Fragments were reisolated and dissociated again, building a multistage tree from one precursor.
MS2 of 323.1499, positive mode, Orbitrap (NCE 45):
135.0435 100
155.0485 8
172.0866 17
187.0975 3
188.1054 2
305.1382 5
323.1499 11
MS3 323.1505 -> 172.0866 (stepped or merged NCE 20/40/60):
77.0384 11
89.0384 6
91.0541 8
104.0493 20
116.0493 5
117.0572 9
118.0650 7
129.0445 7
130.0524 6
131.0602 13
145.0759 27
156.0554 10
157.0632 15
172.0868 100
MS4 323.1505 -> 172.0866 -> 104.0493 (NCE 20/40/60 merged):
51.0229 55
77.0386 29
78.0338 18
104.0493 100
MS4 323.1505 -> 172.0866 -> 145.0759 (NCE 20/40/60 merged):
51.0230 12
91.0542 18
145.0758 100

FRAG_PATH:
C18H19N4O2+ -(C8H9NO2)-> C10H10N3+ -(C3H4N2)-> C7H6N+
C18H19N4O2+ -(C8H9NO2)-> C10H10N3+ -(CHN)-> C9H9N2+
Q: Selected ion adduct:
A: [M+H]+
Q: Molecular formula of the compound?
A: C18H18N4O2
Q: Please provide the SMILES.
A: COc1ccc(C(=O)NCc2cncc(-c3cnn(C)c3)c2)cc1
